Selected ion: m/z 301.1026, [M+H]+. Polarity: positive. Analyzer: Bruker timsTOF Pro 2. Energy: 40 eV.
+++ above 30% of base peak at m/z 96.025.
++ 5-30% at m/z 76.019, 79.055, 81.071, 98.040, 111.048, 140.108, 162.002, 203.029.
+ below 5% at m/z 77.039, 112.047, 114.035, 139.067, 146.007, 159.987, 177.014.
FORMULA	C13H17FN2O3S
SMILES	O=S(=O)(c1cncc(F)c1)N1CCOCC12CCCC2
